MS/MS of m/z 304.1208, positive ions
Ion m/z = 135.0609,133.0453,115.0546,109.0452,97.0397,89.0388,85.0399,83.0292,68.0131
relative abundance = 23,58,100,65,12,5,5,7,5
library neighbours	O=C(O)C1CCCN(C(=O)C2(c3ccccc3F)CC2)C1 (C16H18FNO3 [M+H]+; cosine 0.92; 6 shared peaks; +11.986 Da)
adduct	[M+H]+
formula	C14H14FN5O2
fragments	135.0609 C9H8F+, 133.0453 C9H6F+, 115.0546 C9H7+, 109.0452 C7H6F+, 89.0388 C7H5+
diagnostic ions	109.0452 = fluorobenzyl
smiles	NC(=O)Cn1cc(C(=O)N2CCC2c2ccccc2F)nn1
instrument	Bruker timsTOF Pro 2
collision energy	60 eV
ccs	169.8
